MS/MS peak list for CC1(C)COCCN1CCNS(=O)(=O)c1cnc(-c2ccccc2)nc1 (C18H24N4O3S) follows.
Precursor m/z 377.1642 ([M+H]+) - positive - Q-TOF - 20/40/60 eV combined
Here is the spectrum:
85.0773 (0.04) C4H9N2+;
104.0503 (0.05);
128.0505 (0.10);
155.0613 (0.27) C10H7N2+;
157.0760 (0.02) C10H9N2+;
183.0686 (0.02) C7H11N4S+;
219.0232 (0.09);
221.0389 (0.03);
262.0656 (0.15) C12H12N3O2S+;
305.1078 (0.46) C14H17N4O2S+;
377.1654 (1.00) C18H25N4O3S+
CCS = 193.0
